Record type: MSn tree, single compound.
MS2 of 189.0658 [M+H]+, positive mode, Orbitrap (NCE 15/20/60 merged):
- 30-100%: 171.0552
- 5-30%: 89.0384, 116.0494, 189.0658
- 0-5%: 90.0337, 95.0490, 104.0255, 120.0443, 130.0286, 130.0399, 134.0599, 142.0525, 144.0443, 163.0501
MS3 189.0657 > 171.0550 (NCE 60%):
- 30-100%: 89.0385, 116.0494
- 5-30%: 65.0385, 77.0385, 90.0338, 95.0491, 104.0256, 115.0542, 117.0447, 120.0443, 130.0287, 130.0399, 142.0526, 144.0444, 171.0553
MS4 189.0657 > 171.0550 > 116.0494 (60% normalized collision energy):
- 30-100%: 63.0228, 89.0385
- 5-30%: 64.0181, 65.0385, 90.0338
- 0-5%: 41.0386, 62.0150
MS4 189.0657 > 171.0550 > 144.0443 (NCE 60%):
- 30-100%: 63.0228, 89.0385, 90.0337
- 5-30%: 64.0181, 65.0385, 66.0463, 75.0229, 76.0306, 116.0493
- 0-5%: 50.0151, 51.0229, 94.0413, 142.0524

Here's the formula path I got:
C10H9N2O2+ -(H2O)-> C10H7N2O+ -(C2HNO)-> C8H6N+
C10H9N2O2+ -(H2O)-> C10H7N2O+ -(CHN)-> C9H6NO+
What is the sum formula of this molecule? C10H8N2O2. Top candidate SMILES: O=C(O)c1ccccc1-n1cccn1. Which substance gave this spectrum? 2-(1H-pyrazol-1-yl)benzoic acid.
